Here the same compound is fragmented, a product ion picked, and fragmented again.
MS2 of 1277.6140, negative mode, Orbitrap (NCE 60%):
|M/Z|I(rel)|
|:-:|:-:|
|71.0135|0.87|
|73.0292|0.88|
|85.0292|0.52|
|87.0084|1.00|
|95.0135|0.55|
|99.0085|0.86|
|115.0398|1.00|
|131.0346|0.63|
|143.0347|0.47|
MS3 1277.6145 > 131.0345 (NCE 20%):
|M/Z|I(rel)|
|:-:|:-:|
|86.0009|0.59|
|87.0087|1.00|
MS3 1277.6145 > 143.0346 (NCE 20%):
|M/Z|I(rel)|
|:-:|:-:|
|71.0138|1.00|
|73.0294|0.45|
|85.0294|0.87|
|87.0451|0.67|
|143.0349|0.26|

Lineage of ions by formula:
C61H97O28- -(C56H90O24)-> C5H7O4-
C61H97O28- -(C55H90O24)-> C6H7O4-
1. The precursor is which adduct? [M-H]-
2. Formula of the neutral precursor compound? C61H98O28
3. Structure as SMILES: CC(=O)OC1CC2(C)C3(C)CCC4C(C)(C)C(OC5OC(C(=O)O)C(O)C(OC6OC(CO)C(O)C(O)C6OC6OC(C)C(O)C(O)C6OC6OCC(O)(CO)C6O)C5OC5OC(CO)C(O)C(O)C5O)CCC4(C)C3CCC23OCC12CCC(C)(C)CC23
